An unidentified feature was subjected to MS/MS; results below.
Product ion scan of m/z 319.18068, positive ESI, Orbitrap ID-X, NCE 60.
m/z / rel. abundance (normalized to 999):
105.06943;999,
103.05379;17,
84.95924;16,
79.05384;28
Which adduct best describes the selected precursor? [M+H]+. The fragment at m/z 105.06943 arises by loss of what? C13H14N2O. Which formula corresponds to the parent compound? C21H22N2O. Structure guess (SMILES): c1(C)ccc(COc2ccc(CNCc3cccnc3)cc2)cc1.
